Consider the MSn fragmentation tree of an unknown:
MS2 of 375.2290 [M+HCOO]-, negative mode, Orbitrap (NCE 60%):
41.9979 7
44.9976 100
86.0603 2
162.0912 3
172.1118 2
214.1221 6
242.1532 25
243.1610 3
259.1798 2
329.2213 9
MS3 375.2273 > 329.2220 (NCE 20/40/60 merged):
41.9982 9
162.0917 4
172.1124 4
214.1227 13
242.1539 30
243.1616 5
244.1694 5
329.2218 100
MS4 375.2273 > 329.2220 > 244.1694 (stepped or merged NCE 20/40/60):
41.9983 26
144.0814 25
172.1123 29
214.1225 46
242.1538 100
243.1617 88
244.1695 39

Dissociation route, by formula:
C21H31N2O4- -(CH2O2)-> C20H29N2O2- -(C4H7NO)-> C16H22NO-
1. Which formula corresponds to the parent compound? C20H30N2O2
2. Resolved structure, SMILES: CC(C)NC(=O)C1(c2ccc(NC(=O)C(C)C)cc2)CCCCC1
